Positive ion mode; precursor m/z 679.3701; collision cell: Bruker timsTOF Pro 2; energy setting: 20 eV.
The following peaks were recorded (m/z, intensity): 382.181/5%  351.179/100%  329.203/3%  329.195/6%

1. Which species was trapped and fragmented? [2M+Na]+
2. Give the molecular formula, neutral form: C18H24N4O2
